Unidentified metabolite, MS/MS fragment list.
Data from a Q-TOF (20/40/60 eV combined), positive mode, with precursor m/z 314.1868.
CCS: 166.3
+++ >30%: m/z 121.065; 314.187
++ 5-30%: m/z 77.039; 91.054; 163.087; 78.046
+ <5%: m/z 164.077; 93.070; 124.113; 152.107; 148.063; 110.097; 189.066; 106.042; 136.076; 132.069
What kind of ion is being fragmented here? [M+H]+. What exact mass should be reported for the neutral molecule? 313.1790. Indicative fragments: 121.065 = methoxybenzyl, 91.054 = benzyl/tropylium, 77.039 = phenyl. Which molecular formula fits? C18H23N3O2. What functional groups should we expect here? methoxy; secondary amine; benzene ring; piperidine; pyrrolidine. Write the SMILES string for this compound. COc1ccc(Cc2noc(CC3CC4CCC(C3)N4)n2)cc1.
